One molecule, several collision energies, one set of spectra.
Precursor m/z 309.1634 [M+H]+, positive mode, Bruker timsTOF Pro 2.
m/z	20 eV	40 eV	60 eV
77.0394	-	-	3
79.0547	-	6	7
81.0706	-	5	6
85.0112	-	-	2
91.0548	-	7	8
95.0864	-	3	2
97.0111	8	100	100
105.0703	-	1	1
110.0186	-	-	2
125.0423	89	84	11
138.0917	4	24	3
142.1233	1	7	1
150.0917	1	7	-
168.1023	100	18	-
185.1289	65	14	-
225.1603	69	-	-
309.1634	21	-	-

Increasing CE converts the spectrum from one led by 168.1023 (C9H14NO2+) to one led by 97.0111 (C5H5S+).
FRAGMENTS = 225.1603 C12H21N2O2+; 185.1289 C9H17N2O2+; 168.1023 C9H14NO2+; 138.0917 C8H12NO+; 125.0423 C7H9S+; 97.0111 C5H5S+
FORMULA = C16H24N2O2S
SMILES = N(C(=O)N1CCC2(CCOCC2)C1)C(CC)c1cccs1
NAME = N-[1-(thiophen-2-yl)propyl]-8-oxa-2-azaspiro[4.5]decane-2-carboxamide
